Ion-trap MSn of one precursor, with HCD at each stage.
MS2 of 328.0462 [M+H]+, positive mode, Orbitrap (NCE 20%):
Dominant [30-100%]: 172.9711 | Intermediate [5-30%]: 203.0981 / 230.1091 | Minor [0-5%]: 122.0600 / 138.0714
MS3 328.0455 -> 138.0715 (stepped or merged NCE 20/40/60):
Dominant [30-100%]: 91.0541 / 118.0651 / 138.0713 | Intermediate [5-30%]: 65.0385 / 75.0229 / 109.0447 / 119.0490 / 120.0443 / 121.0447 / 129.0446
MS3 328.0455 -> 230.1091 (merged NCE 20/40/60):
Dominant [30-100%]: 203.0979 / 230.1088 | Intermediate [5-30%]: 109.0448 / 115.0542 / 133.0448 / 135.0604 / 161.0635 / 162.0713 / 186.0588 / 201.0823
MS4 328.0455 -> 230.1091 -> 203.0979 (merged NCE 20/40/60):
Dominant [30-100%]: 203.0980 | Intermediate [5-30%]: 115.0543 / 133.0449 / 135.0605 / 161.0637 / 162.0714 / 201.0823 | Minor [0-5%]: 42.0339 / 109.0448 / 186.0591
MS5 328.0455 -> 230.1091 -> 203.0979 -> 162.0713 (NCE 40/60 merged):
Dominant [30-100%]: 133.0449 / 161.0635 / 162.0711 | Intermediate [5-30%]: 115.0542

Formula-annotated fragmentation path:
C13H16BrFN3O+ -(C5H7BrN2O)-> C8H9FN+
C13H16BrFN3O+ -(BrH3O)-> C13H13FN3+ -(CHN)-> C12H12FN2+ -(C2H3N)-> C10H9FN+
{"formula": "C13H15BrFN3O", "smiles": "Cn1ncc(Br)c1CNCC(O)c1ccccc1F"}
